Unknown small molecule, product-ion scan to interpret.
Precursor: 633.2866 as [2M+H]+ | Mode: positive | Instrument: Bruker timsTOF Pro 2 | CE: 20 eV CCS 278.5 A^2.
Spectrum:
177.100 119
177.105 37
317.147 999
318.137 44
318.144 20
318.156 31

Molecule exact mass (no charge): 316.1387
Q: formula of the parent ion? C36H37F4N4O2+
Based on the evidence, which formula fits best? C18H18F2N2O
Which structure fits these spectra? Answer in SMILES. CC(Nc1ccc2c(c1)CCCC(=O)N2)c1ccc(F)cc1F
